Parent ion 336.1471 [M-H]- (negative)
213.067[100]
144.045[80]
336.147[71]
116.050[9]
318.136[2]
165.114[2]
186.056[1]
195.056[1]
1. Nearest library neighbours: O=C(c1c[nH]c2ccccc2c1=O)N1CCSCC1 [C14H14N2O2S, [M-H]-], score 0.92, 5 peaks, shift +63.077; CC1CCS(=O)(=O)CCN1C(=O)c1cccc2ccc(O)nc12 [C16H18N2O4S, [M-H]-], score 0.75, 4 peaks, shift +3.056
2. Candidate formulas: C15H28FNO2S2 (-0.5 ppm), C18H19N5O2 (+1.5 ppm), C10H23N7O4S (+3.4 ppm), C13H19F4N5O (+5.3 ppm), C12H23F4NO5 (+9.3 ppm); 38 CHNOPSFCl formulas within 10 ppm
3. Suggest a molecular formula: C18H19N5O2
4. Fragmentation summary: 213.067 C12H9N2O2-, 144.045 C9H6NO-, 116.050 C8H6N-
5. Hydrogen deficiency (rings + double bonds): 12
6. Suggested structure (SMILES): c1cccc2[nH]c(=O)c(C(=O)N3CCn4c(nnc4C(C)C)C3)cc12
7. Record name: 3-[3-(propan-2-yl)-5H,6H,7H,8H-[1,2,4]triazolo[4,3-a]pyrazine-7-carbonyl]-1,2-dihydroquinolin-2-one
8. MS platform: Bruker timsTOF Pro 2
9. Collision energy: 20/40/60 eV combined
10. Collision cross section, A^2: 186.3
